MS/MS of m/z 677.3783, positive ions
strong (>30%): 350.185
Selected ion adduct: [2M+Na]+
What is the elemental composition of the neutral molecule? C19H25N3O2
Composition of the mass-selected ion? C38H50N6NaO4+
What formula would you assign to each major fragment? 350.185 C19H25N3NaO2+
Instrument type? Bruker timsTOF Pro 2
Which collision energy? 40 eV
Collision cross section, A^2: 263.8
